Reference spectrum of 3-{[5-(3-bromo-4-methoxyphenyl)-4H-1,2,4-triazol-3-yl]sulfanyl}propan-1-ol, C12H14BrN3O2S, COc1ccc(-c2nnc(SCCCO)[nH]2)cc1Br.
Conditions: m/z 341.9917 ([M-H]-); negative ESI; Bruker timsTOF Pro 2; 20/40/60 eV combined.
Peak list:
    ProductMz    height (%)    assignment
      78.9194            20           Br-
     195.9395           100
     239.9123            16
     268.9272            22
     282.9431             8
     283.9500            41   C9H7BrN3OS-
     326.9690            28 C11H10BrN3O2S-
     341.9917            89 C12H13BrN3O2S-
CCS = 172.8
